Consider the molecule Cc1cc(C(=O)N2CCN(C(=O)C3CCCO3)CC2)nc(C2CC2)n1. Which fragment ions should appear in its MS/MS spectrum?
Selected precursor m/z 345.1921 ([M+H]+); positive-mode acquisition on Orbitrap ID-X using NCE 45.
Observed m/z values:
41.038=2
43.054=3
71.049=100
133.076=10
135.091=2
141.070=5
142.086=2
204.113=57
229.145=12
247.155=29
345.192=4
